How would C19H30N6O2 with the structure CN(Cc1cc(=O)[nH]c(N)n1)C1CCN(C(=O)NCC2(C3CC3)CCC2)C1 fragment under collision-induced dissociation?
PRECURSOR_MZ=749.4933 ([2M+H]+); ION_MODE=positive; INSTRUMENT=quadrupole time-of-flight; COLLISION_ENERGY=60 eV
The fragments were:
Intense (30-100%) | 250.129 / 375.251
Moderate (5-30%) | 222.099 / 224.152 / 267.160 / 279.155
Faint (0-5%) | 191.083 / 251.126 / 268.168
